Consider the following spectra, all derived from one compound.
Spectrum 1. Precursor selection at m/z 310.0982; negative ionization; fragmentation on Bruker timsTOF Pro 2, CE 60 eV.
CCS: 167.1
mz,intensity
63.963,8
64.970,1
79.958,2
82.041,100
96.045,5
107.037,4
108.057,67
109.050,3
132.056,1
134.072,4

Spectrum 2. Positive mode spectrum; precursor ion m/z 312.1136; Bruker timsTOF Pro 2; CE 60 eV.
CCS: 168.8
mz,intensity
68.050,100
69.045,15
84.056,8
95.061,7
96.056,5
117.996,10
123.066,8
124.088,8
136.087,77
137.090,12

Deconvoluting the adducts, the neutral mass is 311.1055 from 310.0982 as [M-H]-, 311.1063 from 312.1136 as [M+H]+.
Question: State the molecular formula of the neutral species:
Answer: C12H17N5O3S
Question: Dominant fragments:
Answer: from the [M+H]+ precursor, 136.087 C7H10N3+; 123.066 C5H7N4+; 117.996 C3H4NO2S+; 84.056 C3H6N3+; 68.050 C4H6N+
Question: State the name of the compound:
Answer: 3,5-dimethyl-N-{2-methyl-5H,6H,7H,8H-[1,2,4]triazolo[1,5-a]pyridin-8-yl}-1,2-oxazole-4-sulfonamide
Question: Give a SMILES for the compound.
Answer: Cc1nc2n(n1)CCCC2NS(=O)(=O)c1c(C)noc1C
